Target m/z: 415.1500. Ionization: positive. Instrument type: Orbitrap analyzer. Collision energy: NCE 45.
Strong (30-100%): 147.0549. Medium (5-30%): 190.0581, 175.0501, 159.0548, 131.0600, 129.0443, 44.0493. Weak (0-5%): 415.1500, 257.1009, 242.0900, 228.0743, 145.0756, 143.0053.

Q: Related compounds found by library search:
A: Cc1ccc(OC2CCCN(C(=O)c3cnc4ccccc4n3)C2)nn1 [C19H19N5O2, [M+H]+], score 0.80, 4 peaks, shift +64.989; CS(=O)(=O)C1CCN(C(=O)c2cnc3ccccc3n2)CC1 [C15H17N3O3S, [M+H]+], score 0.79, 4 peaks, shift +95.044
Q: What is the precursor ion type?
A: [M+H]+
Q: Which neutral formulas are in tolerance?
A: C15H28F5O3PS (+2.5 ppm), C20H17F3N6O (+2.7 ppm), C14H19FN8O6 (+3.8 ppm), C12H21F3N8O3S (+4.3 ppm); 93 CHNOPSFCl formulas within 5 ppm
Q: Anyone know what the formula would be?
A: C20H17F3N6O
Q: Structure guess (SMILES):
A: O=C(c1cnc2ccccc2n1)N1CC2CN(c3nccc(C(F)(F)F)n3)CC2C1
